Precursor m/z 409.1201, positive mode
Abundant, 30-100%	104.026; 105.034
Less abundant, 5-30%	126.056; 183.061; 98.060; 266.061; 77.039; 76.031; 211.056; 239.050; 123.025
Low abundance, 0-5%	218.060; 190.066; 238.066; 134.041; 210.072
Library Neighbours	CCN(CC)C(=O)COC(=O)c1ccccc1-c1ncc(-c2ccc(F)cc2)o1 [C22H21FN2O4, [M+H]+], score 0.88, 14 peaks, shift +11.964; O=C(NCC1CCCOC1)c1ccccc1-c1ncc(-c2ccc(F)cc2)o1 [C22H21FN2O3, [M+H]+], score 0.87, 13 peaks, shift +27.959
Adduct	[M+H]+
Formula	C22H17FN2O5
Fragments	105.034 C7H5O+; 104.026 C7H4O+; 98.060 C5H8NO+
Groups	ester; imide; benzene ring; aryl fluoride
Smiles	c1ccc(-c2ncc(-c3ccc(F)cc3)o2)c(C(=O)OCCN2C(=O)CCC2=O)c1
Instrument	Bruker timsTOF Pro 2
Collision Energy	60 eV
Ccs	194.7
